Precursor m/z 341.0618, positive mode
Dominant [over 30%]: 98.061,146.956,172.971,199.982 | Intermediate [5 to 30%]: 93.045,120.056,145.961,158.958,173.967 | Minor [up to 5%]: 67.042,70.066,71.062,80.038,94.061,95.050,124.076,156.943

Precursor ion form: [M+H]+
Computed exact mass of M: 340.0535
What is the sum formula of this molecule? C13H17BrN4O2
Precursor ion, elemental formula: C13H18BrN4O2+
Major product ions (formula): 199.982 C6H7BrN3+, 173.967 C4H5BrN3+, 158.958 C4H4BrN2+, 120.056 C6H6N3+, 98.061 C5H8NO+, 95.050 C6H7O+, 93.045 C5H5N2+, 67.042 C4H5N+
DBE: 7
Structure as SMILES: C1CCOC1C(=O)N1CCN(c2ncncc2Br)CC1
MS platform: Bruker timsTOF Pro 2
CE: 60 eV
CCS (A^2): 170.1
